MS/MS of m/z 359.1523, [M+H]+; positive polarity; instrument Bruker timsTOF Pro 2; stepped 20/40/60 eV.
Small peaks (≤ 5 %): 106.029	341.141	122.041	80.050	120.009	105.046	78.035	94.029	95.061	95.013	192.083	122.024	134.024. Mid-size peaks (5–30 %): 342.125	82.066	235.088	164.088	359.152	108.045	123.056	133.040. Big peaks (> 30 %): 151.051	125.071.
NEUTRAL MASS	358.1441
FRAGMENTS	342.125 C18H17FN3O3+; 125.071 C6H9N2O+; 82.066 C5H8N+
FORMULA	C18H19FN4O3
RDBE	11
GROUPS	amide; lactam; benzene ring; aryl fluoride
SMILES	Cn1cc(C(N)=O)cc1C(=O)NC1CCCN(c2ccccc2F)C1=O
NAME	N2-[1-(2-fluorophenyl)-2-oxopiperidin-3-yl]-1-methyl-1H-pyrrole-2,4-dicarboxamide
